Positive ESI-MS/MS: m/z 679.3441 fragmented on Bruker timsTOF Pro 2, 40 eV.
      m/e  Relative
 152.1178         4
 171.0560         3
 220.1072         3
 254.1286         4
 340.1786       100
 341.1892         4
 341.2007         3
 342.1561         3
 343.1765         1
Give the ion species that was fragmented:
[2M+H]+
Formula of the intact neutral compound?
C18H21N5O2
Best-matching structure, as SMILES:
O=C(c1ccn(-c2ccccc2)n1)N1CCC(N2CCNC2=O)CC1
